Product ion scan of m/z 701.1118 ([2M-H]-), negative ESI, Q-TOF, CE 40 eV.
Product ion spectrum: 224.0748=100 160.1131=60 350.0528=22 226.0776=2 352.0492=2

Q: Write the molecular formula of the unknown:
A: C16H17NO4S2
Q: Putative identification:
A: 5-[(cyclobutylmethyl)(phenyl)sulfamoyl]thiophene-3-carboxylic acid
Q: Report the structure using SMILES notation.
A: O=C(O)c1csc(S(=O)(=O)N(CC2CCC2)c2ccccc2)c1
